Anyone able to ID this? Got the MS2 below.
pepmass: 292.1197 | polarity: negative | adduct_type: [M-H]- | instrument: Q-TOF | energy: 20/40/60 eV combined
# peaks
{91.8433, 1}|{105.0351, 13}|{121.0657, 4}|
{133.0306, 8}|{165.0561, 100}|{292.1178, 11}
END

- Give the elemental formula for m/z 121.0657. C8H9O-
- Give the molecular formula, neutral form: C15H19NO5
- Compute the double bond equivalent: 7
- Which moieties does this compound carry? carboxylic acid; amide; methoxy; benzene ring; morpholine
- Structure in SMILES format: COCc1ccccc1C(=O)N1CCOC(CC(=O)O)C1
- Name: 2-{4-[2-(methoxymethyl)benzoyl]morpholin-2-yl}acetic acid
